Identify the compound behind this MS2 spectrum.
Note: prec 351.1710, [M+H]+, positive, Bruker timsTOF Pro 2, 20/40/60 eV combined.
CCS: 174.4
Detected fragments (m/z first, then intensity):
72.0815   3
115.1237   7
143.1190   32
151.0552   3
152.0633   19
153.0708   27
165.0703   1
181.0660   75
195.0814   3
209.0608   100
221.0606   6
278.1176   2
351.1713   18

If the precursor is [M+H]+, then M = 351.1710 - 1.0073 = 350.1637 Da.
10 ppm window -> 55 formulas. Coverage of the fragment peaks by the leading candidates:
C14H22N8OS 0.0 ppm, 97%
C12H24FN6O3P +1.6 ppm, 86%
C21H22N2O3 +1.9 ppm, 99%
C11H20F2N8O3 +3.1 ppm, 99%
C16H23ClN6O +4.4 ppm, 70%
Coverage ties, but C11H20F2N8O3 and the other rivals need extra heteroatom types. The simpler C21H22N2O3 is right (+1.9 ppm; RDBE 12).
Fragments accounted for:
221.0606 C15H9O2+, loss of C6H14N2O
209.0608 C14H9O2+, loss of C7H14N2O
181.0660 C13H9O+, loss of C8H14N2O2
153.0708 C12H9+, loss of C9H14N2O3
152.0633 C12H8+, loss of C9H15N2O3
143.1190 C7H15N2O+, loss of C14H8O2
115.1237 C6H15N2+, loss of C15H8O3
Suggested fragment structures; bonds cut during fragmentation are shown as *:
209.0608 *C(=O)Cc1cc2c(ccc3ccccc32)o1
181.0660 *Cc1cc2c(ccc3ccccc32)o1
143.1190 *N1CCCN(CC)C(=O)C1
Structure: CCN1CCCN(C(=O)Cc2cc3c(ccc4ccccc43)o2)CC1=O (C21H22N2O3).
